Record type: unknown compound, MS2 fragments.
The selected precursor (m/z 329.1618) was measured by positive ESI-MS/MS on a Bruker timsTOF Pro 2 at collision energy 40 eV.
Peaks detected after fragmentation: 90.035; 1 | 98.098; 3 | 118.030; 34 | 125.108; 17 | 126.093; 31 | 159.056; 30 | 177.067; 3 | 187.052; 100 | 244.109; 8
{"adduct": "[M+H]+", "neutral_mass": "328.1535", "formula": "C17H20N4O3", "smiles": "Cc1nc2cc(C(=O)NC(C)CN3CCCC3=O)ccc2c(=O)[nH]1", "name": "2-methyl-4-oxo-N-[1-(2-oxopyrrolidin-1-yl)propan-2-yl]-3,4-dihydroquinazoline-7-carboxamide"}
